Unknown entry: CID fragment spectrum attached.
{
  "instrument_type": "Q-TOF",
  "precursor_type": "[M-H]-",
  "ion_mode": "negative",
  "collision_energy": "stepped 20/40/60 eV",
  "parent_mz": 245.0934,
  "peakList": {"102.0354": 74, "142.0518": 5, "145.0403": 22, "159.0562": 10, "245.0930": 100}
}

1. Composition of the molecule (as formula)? C13H14N2O3
2. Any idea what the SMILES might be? N#Cc1cccc(C(=O)NCC2(O)CCOC2)c1
